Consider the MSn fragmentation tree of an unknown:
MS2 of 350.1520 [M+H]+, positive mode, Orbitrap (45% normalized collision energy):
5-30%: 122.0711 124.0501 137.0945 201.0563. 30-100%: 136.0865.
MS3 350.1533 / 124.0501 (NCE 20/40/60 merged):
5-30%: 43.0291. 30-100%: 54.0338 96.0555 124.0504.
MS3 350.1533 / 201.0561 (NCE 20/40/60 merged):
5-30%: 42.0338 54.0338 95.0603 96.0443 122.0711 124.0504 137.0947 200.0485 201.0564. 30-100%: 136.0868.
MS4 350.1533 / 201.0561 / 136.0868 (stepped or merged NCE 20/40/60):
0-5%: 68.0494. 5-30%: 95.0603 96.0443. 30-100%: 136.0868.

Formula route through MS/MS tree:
C17H24N3O3S+, minus C12H18O2S gives C5H6N3O+
formula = C17H23N3O3S
smiles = Cc1ccc(C(C)C)c(OCc2nnc3n2CCS(=O)(=O)CC3)c1
